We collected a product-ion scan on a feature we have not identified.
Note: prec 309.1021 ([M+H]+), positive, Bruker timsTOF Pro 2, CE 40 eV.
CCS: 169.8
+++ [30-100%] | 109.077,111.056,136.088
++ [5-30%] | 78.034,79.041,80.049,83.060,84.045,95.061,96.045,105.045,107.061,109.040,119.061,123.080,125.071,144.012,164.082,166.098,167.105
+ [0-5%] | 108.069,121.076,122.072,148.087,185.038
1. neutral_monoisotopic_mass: 308.0943
2. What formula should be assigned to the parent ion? C13H17N4O3S+
3. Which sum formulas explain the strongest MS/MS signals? 166.098 C8H12N3O+, 136.088 C7H10N3+, 111.056 C5H7N2O+, 109.077 C6H9N2+, 107.061 C6H7N2+, 95.061 C5H7N2+, 80.049 C5H6N+, 78.034 C5H4N+
4. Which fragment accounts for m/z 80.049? C5H6N+
5. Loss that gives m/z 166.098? C5H5NO2S
6. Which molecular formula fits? C13H16N4O3S
7. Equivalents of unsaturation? 8
8. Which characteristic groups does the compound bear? sulfonamide, pyridine, morpholine, pyrazole
9. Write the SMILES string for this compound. S(=O)(=O)(c1cccnc1)N1CCOC(c2cnn(C)c2)C1
